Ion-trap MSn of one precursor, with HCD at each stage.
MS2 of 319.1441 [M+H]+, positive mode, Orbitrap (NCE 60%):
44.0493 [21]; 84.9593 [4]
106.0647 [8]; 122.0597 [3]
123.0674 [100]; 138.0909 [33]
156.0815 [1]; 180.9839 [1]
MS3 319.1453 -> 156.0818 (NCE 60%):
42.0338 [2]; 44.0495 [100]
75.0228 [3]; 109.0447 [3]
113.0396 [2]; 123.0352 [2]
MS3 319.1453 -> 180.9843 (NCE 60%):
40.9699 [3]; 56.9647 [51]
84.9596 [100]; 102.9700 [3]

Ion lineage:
C17H20FN2O3+ -(C9H9NO2)-> C8H11FNO+
{"formula": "C17H19FN2O3", "smiles": "COc1ccc(C)cc1NC(=O)NCCOc1ccc(F)cc1"}
